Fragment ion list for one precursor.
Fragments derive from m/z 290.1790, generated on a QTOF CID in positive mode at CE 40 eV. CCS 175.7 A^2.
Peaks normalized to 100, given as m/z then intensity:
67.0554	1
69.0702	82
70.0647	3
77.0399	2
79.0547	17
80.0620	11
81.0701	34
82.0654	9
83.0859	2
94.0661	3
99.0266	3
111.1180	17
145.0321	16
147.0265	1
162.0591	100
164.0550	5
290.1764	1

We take [M+H]+, so the intact neutral weighs 290.1790 - 1.0073 = 289.1717 Da.
Of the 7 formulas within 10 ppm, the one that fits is C14H27NO3S (+1.9 ppm, RDBE 2).
Going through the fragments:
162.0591 C6H12NO2S+, loss of C8H16O
145.0321 C6H9O2S+, loss of C8H19NO
111.1180 C8H15+, loss of C6H13NO3S
81.0701 C6H9+, loss of C8H19NO3S
80.0620 C6H8+, loss of C8H20NO3S
79.0547 C6H7+, loss of C8H21NO3S
69.0702 C5H9+, loss of C9H19NO3S
These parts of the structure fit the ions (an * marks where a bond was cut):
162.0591 *NCC1(*)CCS(=O)(=O)CC1
145.0321 *CC1(*)CCS(=O)(=O)CC1
111.1180 *C1CC(C)CC(C)C1
69.0702 *C(C)CC(*)C
Identified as CC1CC(C)CC(NCC2(O)CCS(=O)(=O)CC2)C1 (molecular formula C14H27NO3S).
